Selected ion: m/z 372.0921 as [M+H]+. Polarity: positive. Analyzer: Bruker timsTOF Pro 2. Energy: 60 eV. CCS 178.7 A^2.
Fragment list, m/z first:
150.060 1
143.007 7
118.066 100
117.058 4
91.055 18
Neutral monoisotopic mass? 371.0837. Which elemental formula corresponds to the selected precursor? C19H16ClFN3O2+. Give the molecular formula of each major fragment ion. 143.007 C7H5ClF+, 118.066 C8H8N+. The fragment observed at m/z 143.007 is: C7H5ClF+. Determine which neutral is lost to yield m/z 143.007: C12H11N3O2. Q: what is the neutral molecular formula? C19H15ClFN3O2. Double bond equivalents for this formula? 13. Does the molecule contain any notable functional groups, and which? amide; benzene ring; aryl fluoride; aryl chloride. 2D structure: n1oc(C2Cc3ccccc3N2C(C)=O)nc1Cc1ccc(F)cc1Cl.
